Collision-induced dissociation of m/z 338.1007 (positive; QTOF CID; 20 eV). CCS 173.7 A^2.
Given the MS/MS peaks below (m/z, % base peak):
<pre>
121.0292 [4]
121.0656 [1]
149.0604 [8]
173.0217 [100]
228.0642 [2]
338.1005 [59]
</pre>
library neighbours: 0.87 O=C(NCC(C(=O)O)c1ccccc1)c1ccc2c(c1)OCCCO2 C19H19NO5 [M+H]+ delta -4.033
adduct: [M+H]+
formula: C17H14F3NO3
fragments: 173.0217 C8H4F3O+
groups: amide, benzene ring, trifluoromethyl
smiles: O=C(NCC1COc2ccccc2O1)c1ccc(C(F)(F)F)cc1
name: N-[(2,3-dihydro-1,4-benzodioxin-2-yl)methyl]-4-(trifluoromethyl)benzamide
